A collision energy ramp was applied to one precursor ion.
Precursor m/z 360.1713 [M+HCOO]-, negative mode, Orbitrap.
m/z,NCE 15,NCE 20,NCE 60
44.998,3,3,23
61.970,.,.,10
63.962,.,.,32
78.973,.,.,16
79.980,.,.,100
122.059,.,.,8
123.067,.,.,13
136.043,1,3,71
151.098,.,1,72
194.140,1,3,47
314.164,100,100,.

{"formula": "C13H25N5O2S", "smiles": "CCCCS(=O)(=O)NCCNc1cc(NCC)nc(C)n1"}
